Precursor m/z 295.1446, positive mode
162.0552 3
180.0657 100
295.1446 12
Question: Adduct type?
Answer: [M+H]+
Question: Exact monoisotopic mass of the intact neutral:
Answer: 294.1368
Question: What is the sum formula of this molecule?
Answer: C18H18N2O2
Question: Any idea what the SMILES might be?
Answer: CC1CN(C(=O)c2cccn(C3CC3)c2=O)c2ccccc21
Question: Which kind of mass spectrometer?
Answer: Orbitrap ID-X
Question: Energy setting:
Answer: 20% (normalized)
